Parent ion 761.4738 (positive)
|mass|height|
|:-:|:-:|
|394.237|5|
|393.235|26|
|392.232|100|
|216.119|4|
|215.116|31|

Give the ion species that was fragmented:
[2M+Na]+
What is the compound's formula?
C22H31N3O2
Annotate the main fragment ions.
215.116 C11H16N2NaO+
Sum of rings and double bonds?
9
Annotated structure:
Cc1ccc(C)c(NC(=O)CN(C)C(=O)NC23CC4CC(CC(C4)C2)C3)c1
MS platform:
Bruker timsTOF Pro 2
Which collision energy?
60 eV
CCS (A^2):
278.8
